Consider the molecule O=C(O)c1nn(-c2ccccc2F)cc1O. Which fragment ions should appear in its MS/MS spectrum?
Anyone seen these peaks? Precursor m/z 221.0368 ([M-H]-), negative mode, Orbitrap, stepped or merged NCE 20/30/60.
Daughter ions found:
221.036 [89] | 177.046 [26] | 157.040 [4] | 150.036 [100] | 110.041 [6] | 95.030 [53] | 93.034 [3] | 75.024 [19]
